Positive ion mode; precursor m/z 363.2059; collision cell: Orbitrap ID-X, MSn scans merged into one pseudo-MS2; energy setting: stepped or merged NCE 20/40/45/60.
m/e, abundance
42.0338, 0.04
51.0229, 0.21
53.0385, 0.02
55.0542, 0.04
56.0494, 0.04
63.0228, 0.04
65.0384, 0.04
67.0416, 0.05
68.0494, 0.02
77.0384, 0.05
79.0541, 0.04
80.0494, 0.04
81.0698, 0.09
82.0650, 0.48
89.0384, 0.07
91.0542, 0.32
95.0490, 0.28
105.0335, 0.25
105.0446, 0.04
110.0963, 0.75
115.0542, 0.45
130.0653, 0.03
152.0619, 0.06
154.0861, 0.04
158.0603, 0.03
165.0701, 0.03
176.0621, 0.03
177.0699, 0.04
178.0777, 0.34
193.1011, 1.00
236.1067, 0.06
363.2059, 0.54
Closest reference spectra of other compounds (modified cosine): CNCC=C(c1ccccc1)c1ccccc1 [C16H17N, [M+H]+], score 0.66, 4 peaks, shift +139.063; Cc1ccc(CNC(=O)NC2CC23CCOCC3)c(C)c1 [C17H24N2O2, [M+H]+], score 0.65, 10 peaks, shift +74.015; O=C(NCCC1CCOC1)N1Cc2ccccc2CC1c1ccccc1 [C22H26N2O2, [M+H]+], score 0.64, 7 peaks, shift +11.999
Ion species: [M+H]+
Candidate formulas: C18H27ClN6 (+0.1 ppm), C23H26N2O2 (-2.2 ppm), C10H25F3N8O3 (-4.3 ppm); 21 CHNOPSFCl formulas within 5 ppm
Assigned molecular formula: C23H26N2O2
Elemental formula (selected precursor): C23H27N2O2+
Write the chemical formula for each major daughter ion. 193.1011 C15H13+, 178.0777 C14H10+, 115.0542 C9H7+, 110.0963 C7H12N+, 95.0490 C6H7O+, 91.0542 C7H7+, 82.0650 C5H8N+, 51.0229 C4H3+
Neutral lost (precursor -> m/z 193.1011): C8H14N2O2
SMILES: O=C(OC1CN2CCC1CC2)N1CCc2ccccc2C1c1ccccc1
Assigned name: Solifenacin
